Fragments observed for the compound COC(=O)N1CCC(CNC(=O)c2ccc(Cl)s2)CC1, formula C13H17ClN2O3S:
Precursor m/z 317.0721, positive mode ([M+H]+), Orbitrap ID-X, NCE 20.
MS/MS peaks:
strong (>30%): 285.046
medium (5-30%): 144.951 173.978
weak (<5%): 317.073
